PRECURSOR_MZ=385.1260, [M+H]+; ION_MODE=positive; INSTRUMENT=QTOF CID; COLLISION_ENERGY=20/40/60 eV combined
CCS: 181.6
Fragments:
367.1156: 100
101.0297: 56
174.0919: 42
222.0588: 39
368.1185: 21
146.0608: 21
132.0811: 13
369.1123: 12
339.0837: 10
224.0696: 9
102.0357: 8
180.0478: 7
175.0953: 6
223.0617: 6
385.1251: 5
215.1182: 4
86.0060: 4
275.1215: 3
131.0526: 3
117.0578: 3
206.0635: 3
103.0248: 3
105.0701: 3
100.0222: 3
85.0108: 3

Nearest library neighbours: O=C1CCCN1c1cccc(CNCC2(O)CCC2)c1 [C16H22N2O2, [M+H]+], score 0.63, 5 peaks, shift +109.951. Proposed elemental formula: C17H24N2O4S2. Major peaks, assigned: 367.1156 C17H23N2O3S2+; 174.0919 C11H12NO+; 101.0297 C4H7NS+. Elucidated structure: C1CSCC(CCO)N1S(=O)(=O)c1ccc2c(c1)N(C(C)=O)CCC2.
